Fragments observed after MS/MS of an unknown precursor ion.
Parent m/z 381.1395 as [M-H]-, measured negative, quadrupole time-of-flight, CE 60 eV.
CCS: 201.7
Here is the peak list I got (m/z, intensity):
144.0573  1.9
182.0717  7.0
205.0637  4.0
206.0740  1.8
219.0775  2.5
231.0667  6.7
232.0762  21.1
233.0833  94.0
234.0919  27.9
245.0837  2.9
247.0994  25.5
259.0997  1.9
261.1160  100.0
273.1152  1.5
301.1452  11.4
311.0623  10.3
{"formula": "C20H22N4O2S", "groups": "aniline nitrogen; benzene ring; pyrimidine", "smiles": "CS(=O)(=O)c1ccc2ncnc(Nc3cccc(NC4CCCC4)c3)c2c1"}
